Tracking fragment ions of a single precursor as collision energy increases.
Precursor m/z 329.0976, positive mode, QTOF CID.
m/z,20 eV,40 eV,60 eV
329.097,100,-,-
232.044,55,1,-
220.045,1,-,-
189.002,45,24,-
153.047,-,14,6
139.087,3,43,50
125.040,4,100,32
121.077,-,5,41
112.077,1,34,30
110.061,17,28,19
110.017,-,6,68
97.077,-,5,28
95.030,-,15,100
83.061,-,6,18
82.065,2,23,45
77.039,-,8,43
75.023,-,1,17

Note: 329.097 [C14H18FN2O4S+] is the top peak at low CE, replaced by 95.030 [C6H4F+] once the energy is high.
{"adduct": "[M+H]+", "fragments": "232.044 C9H11FNO3S+, 189.002 C7H6FO3S+, 139.087 C7H11N2O+, 125.040 C7H6FO+, 121.077 C7H9N2+, 112.077 C6H10NO+, 110.017 C6H3FO+, 97.077 C5H9N2+", "formula": "C14H17FN2O4S", "smiles": "COc1cc(S(=O)(=O)N(C)Cc2c(C)noc2C)ccc1F"}
